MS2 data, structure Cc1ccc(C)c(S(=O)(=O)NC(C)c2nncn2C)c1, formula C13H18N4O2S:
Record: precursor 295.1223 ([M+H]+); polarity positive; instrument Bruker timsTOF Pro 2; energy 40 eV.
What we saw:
77.0389   5 = C6H5+
79.0546   10
84.0560   53 = C3H6N3+
103.0550   8 = C8H7+
105.0707   100 = C8H9+
110.0722   44 = C5H8N3+
Ion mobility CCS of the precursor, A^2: 166.7
